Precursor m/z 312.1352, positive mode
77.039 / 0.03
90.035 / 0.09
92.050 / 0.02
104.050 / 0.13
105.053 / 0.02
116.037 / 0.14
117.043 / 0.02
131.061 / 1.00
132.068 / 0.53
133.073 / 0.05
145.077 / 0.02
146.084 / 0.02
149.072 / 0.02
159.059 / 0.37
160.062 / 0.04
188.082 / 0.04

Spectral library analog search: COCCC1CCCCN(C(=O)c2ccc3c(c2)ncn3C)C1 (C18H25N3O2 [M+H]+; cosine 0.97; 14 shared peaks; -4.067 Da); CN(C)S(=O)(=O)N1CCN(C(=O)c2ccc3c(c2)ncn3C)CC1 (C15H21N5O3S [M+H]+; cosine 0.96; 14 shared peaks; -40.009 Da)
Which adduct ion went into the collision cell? [M+H]+
Formula: C17H17N3O3
MS2 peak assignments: 188.082 C10H10N3O+, 132.068 C8H8N2+, 131.061 C8H7N2+, 116.037 C7H4N2+, 104.050 C7H6N+, 90.035 C6H4N+
Title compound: 5-[2-(furan-2-yl)morpholine-4-carbonyl]-1-methyl-1H-1,3-benzodiazole
Structure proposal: Cn1cnc2cc(C(=O)N3CCOC(c4ccco4)C3)ccc21
Instrument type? Bruker timsTOF Pro 2
Collision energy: 60 eV
Collision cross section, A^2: 179.8
